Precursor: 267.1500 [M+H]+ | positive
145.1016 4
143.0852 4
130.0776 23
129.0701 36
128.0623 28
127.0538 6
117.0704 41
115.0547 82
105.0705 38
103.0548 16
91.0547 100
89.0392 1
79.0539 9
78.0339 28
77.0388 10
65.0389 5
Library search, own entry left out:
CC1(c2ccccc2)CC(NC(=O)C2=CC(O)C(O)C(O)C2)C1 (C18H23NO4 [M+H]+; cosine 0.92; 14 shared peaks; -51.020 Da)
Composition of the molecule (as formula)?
C17H18N2O
Can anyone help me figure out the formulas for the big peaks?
129.0701 C10H9+, 117.0704 C9H9+, 115.0547 C9H7+, 105.0705 C8H9+, 91.0547 C7H7+
Signature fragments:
91.0547 = benzyl/tropylium, 77.0388 = phenyl
2D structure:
O=C(NCC1CCCc2ccccc21)c1ccccn1
Which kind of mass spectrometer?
Bruker timsTOF Pro 2
Collision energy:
60 eV
Collision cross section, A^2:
163.5
